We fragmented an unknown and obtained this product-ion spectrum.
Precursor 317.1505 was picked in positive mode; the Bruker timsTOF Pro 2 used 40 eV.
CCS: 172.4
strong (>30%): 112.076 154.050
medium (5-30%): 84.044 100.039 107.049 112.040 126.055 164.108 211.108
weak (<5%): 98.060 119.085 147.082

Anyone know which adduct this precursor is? [M+H]+. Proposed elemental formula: C17H20N2O4. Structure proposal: C1CC(=O)N(CCC(=O)N2Cc3ccccc3OC(C)C2)C1=O. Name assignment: 1-[3-(2-methyl-2,3,4,5-tetrahydro-1,4-benzoxazepin-4-yl)-3-oxopropyl]pyrrolidine-2,5-dione.
